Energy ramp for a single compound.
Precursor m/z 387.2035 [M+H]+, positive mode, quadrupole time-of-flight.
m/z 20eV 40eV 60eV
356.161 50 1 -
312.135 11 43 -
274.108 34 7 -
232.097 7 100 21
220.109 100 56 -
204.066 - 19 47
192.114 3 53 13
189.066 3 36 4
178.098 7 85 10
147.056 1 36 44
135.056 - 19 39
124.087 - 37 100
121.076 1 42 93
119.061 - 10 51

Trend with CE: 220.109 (C11H14N3O2+) dominant early, 124.087 (C6H10N3+) dominant late.
Q: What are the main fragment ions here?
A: 356.161 C19H22N3O4+; 312.135 C17H18N3O3+; 274.108 C15H16NO4+; 232.097 C13H14NO3+; 220.109 C11H14N3O2+; 204.066 C11H10NO3+; 192.114 C10H14N3O+; 189.066 C10H9N2O2+
Q: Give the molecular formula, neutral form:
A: C20H26N4O4
Q: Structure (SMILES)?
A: CCOc1ccc(NC(=O)C2CCC(=O)N(C)C2c2cnn(C)c2)cc1OC
